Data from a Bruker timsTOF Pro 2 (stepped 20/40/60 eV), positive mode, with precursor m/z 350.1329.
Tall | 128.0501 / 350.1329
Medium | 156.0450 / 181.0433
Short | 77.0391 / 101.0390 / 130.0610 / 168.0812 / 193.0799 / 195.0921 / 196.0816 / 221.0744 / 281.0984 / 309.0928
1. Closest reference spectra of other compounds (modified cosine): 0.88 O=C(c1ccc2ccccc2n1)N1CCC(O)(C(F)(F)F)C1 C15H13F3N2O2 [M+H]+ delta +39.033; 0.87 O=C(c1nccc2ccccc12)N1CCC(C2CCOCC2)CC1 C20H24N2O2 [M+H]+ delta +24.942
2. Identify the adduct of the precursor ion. [M+H]+
3. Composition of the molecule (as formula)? C20H19N3OS
4. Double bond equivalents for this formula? 13
5. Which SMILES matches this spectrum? C(=O)(c1ccc2ccccc2n1)N(CC=C)c1nc2c(s1)CCCC2
6. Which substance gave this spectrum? N-(prop-2-en-1-yl)-N-(4,5,6,7-tetrahydro-1,3-benzothiazol-2-yl)quinoline-2-carboxamide
